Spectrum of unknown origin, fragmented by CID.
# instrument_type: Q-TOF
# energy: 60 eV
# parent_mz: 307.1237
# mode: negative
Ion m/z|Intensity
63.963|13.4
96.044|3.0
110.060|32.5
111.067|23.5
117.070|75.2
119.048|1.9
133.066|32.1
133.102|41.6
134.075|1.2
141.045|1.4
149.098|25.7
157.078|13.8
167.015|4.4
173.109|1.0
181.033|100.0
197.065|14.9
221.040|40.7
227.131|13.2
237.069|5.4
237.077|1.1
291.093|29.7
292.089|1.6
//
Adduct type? [M-H]-. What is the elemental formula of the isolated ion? C14H19N4O2S-. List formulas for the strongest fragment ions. 291.093 C13H15N4O2S-, 197.065 C10H13O2S-, 181.033 C9H9O2S-, 133.102 C10H13-, 117.070 C9H9-, 111.067 C4H7N4-, 63.963 O2S-. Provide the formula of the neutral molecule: C14H20N4O2S. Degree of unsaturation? 7. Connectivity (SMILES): CCc1n[nH]c(NS(=O)(=O)c2ccc(C(C)(C)C)cc2)n1.
